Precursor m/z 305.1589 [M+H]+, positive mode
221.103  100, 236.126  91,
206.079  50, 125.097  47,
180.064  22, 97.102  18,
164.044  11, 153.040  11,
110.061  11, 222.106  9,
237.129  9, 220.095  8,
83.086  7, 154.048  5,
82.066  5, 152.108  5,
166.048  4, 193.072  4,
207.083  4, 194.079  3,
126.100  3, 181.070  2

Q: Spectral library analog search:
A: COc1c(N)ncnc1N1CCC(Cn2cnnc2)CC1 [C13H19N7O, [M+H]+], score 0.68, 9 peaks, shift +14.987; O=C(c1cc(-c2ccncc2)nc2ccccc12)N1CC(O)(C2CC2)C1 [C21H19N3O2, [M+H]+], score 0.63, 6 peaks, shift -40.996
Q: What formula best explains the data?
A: C13H19F3N4O
Q: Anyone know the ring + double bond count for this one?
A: 5
Q: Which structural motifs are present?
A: amide, trifluoromethyl
Q: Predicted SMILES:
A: CC1(C)C(C(=O)NCC(n2cncn2)C(F)(F)F)C1(C)C
Q: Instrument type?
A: Bruker timsTOF Pro 2
Q: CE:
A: 40 eV
Q: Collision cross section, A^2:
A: 169.4
